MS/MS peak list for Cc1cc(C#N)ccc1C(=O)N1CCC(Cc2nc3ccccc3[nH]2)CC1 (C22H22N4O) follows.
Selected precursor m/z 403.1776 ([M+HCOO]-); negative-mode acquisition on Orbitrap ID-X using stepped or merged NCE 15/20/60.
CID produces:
Large (30-100%): 357.1718 [C22H21N4O-]. Medium (5-30%): 41.9981 [CNO-], 116.0502 [C8H6N-], 130.0533 [C8H6N2-], 185.1080 [C12H13N2-], 197.1080 [C13H13N2-]. Small (0-5%): 159.0560 [C9H7N2O-], 170.0846 [C11H10N2-].
